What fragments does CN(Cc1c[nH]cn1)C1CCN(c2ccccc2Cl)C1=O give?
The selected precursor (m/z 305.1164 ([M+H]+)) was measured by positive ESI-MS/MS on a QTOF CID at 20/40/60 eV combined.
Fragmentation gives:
[77.039:5] C6H5+ | [81.045:19] C4H5N2+ | [138.011:5] C7H5ClN+ | [138.103:2] C7H12N3+ | [140.027:73] C7H7ClN+ |
[197.084:5] C10H14ClN2+ | [207.069:3] C11H12ClN2+ | [225.079:100] C11H14ClN2O+ | [305.116:10] C15H18ClN4O+
